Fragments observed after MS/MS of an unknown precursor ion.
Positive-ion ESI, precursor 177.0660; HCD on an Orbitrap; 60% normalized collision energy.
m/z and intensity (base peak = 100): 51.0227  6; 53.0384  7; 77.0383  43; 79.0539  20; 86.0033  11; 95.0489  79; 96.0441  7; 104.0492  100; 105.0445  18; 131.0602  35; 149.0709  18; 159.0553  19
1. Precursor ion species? [M+H]+
2. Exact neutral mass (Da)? 176.0586
3. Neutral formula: C9H8N2O2
4. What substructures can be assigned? carboxylic acid; pyridine; imidazole
5. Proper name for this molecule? 7-methylimidazo[1,5-a]pyridine-1-carboxylic acid
6. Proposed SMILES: Cc1ccn2cnc(C(=O)O)c2c1
